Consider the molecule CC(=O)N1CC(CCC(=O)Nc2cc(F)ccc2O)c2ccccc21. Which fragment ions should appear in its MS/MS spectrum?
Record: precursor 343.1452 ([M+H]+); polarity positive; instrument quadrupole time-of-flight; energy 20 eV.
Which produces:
mz,intensity,formula
130.0654,50,C9H8N+
172.0761,50,C11H10NO+
174.0920,100,
216.1023,32,C13H14NO2+
343.1454,15,C19H20FN2O3+
